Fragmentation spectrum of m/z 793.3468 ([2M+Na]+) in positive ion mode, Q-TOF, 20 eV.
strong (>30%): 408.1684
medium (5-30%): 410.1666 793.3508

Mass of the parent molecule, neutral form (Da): 385.1784. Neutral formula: C16H27N5O4S. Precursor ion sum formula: C32H54N10NaO8S2+. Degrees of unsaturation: 6.
